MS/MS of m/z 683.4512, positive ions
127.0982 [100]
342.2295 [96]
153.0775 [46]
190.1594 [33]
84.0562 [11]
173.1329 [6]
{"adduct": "[2M+H]+", "neutral_mass": "341.2216", "formula": "C19H27N5O", "groups": "urea, benzene ring", "smiles": "Cc1cccc(C2(CNC(=O)NC(C)c3nncn3C)CCCC2)c1", "instrument": "Bruker timsTOF Pro 2", "collision_energy": "40 eV", "ccs": "256.8"}
